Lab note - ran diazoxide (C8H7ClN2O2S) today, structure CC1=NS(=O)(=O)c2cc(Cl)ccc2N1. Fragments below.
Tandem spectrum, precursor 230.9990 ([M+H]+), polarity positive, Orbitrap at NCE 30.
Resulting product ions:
strong (>30%): 126.010 [C6H5ClN+] 142.005
medium (5-30%): 230.999 [C8H8ClN2O2S+] 144.021
weak (<5%): 152.951
